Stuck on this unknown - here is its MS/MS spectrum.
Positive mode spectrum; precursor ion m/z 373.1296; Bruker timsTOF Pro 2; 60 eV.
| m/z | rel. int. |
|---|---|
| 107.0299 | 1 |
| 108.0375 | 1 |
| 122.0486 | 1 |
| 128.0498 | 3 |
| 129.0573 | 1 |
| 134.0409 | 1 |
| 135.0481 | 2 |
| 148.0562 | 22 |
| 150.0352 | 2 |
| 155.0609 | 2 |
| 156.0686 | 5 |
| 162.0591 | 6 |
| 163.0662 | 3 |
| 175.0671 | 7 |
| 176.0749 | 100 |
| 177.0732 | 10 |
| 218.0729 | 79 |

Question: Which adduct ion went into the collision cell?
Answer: [M+H]+
Question: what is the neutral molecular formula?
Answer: C16H16F4N4O2
Question: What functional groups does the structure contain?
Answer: alcohol, urea, benzene ring, pyrrolidine, imidazole, trifluoromethyl, aryl fluoride
Question: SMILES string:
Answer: O=C(NCc1ccc(-n2ccnc2)c(F)c1)N1CCC(O)(C(F)(F)F)C1
